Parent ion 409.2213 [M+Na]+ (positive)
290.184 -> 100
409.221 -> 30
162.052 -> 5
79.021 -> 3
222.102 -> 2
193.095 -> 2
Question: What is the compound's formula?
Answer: C21H30N4O3
Question: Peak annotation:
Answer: 290.184 C14H25N3NaO2+; 162.052 C7H9NNaO2+
Question: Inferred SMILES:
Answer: CN(CC1CCN(C(=O)Nc2ccccc2)CC1)C(=O)CCN1CCCC1=O
Question: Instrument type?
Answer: Orbitrap ID-X, MSn scans merged into one pseudo-MS2
Question: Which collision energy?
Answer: NCE 20/40/45/60 merged
